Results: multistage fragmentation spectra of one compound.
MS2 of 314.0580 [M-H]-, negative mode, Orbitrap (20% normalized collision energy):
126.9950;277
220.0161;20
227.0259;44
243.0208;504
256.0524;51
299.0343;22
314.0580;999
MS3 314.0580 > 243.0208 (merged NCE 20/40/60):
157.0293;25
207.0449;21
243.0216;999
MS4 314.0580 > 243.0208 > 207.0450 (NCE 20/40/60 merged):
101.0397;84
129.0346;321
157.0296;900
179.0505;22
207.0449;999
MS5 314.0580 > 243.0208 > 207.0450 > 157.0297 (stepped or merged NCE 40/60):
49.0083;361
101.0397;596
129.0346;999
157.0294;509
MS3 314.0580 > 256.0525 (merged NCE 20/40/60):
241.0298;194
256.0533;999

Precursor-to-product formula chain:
C17H13ClNO3- -(C3H5NO)-> C14H8ClO2- -(ClH)-> C14H7O2- -(C4H2)-> C10H5O2-
C17H13ClNO3- -(C2H2O2)-> C15H11ClNO-
Question: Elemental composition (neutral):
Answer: C17H14ClNO3
Question: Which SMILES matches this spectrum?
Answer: CN1CC(O)=C(c2ccccc2Oc2ccc(Cl)cc2)C1=O
